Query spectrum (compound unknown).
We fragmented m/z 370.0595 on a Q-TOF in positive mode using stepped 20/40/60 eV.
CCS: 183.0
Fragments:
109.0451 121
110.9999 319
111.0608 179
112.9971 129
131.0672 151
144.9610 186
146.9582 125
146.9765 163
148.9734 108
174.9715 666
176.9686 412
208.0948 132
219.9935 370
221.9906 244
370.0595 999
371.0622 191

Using [M+H]+, the arithmetic 370.0595 - 1.0073 gives 369.0522 Da for M.
150 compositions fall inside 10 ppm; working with C15H16Cl2F3NO2 (+3.3 ppm; RDBE 6).
Candidate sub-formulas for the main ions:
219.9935 C8H8Cl2NO2+, loss of C7H9F3
208.0948 C9H13F3NO+, loss of C6H4Cl2O
174.9715 C7H5Cl2O+, loss of C8H12F3NO
146.9765 C6H5Cl2+, loss of C9H12F3NO2
144.9610 C6H3Cl2+, loss of C9H14F3NO2
131.0672 C7H9F2+, loss of C8H8Cl2FNO2
111.0608 C7H8F+, loss of C8H9Cl2F2NO2
110.9999 C6H4Cl+, loss of C9H13ClF3NO2
109.0451 C7H6F+, loss of C8H11Cl2F2NO2
Assign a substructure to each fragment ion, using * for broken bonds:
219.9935 *NC(=O)COc1cc(Cl)ccc1Cl
208.0948 *CC(=O)NC1CCCC(C(F)(F)F)C1
174.9715 *COc1cc(Cl)ccc1Cl
146.9765 *c1cc(Cl)ccc1Cl
Conclusion: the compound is O=C(COc1cc(Cl)ccc1Cl)NC1CCCC(C(F)(F)F)C1, formula C15H16Cl2F3NO2.
